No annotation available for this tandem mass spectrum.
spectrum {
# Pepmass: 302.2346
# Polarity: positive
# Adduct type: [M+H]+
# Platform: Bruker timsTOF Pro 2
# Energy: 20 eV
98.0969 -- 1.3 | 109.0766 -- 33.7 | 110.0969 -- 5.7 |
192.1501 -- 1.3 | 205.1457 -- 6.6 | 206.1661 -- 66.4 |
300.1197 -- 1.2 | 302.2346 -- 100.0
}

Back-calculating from [M+H]+, 302.2346 - 1.0073 yields a neutral mass of 301.2273 Da.
5 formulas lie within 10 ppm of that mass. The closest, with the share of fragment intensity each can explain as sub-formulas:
C14H28FN5O -1.5 ppm, 35%
C17H27N5 +2.2 ppm, 99%
C16H32ClN3 -3.8 ppm, 6%
C16H31NO4 +6.7 ppm, 6%
C14H31N5S -8.9 ppm, 35%
In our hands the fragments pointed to C17H27N5: +2.2 ppm, RDBE 7.
Going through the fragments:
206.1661 C12H20N3+, loss of C5H8N2
110.0969 C7H12N+, loss of C10H16N4
109.0766 C6H9N2+, loss of C11H19N3
Note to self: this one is C(c1nccn1CC)N1CCCCC1Cn1nc(C)cc1C, C17H27N5.
